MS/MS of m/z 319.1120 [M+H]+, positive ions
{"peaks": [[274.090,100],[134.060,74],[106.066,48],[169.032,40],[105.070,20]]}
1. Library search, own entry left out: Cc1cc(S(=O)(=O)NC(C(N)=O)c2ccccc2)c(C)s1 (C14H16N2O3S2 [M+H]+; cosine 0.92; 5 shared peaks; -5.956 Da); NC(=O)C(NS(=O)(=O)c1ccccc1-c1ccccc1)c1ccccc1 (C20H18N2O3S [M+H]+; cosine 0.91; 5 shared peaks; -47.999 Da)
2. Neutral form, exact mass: 318.1038
3. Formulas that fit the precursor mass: C16H16ClFN4 (-0.1 ppm), C16H18N2O3S (+2.9 ppm), C11H18F4N2O2S (+7.0 ppm), C21H18OS (-9.8 ppm); 66 CHNOPSFCl formulas within 10 ppm
4. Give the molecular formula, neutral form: C16H18N2O3S
5. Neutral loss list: CH3NO (formamide (or NH3 + CO)) to 274.090
6. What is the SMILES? Cc1ccc(S(=O)(=O)NC(C(N)=O)c2ccccc2)c(C)c1
7. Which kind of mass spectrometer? Bruker timsTOF Pro 2
8. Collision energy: 20 eV
9. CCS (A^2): 170.0
